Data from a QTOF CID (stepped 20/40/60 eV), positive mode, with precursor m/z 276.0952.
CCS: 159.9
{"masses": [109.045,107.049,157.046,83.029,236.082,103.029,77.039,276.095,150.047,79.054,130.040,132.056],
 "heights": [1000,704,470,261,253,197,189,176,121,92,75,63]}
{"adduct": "[M+H]+", "formula": "C14H11F2N3O", "groups": "aniline nitrogen, nitrile, benzene ring, pyridine", "smiles": "N#Cc1ccc(NCc2ccccc2OC(F)F)nc1"}
